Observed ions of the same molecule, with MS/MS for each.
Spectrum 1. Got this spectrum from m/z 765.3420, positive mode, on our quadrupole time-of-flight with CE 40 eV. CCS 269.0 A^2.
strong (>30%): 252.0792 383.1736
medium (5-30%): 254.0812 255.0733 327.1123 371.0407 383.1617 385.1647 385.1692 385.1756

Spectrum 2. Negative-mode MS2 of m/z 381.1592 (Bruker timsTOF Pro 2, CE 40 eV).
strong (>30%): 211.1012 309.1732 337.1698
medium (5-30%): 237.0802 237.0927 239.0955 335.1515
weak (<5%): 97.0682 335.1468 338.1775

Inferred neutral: 382.1674 from 765.3420 as [2M+H]+; 382.1665 from 381.1592 as [M-H]-
Question: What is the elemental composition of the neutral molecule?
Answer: C19H27ClN2O4
Question: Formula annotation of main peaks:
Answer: from the [2M+H]+ precursor, 383.1736 C19H28ClN2O4+; 252.0792 C13H15ClNO2+
Question: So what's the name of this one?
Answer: 2-[N-(butan-2-yl)-1-[2-chloro-5-(3,3-dimethylbutanamido)phenyl]formamido]acetic acid
Question: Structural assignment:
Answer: CCC(C)N(CC(=O)O)C(=O)c1cc(NC(=O)CC(C)(C)C)ccc1Cl
